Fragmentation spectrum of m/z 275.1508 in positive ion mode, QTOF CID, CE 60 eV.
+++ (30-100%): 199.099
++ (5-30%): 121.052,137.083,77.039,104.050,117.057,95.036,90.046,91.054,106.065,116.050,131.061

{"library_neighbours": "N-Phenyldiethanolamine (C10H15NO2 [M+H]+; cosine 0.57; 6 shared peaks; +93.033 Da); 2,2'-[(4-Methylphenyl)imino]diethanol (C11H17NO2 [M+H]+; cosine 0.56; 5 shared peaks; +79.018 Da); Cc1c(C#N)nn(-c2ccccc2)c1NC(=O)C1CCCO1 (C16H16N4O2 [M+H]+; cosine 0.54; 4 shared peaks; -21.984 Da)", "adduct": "[M+H]+", "neutral_mass": "274.1430", "formula": "C14H18N4O2", "rdbe": "8", "groups": "amide; methoxy; benzene ring", "smiles": "c1(C(OC)C(=O)Nc2nnc(C(C)C)[nH]2)ccccc1"}
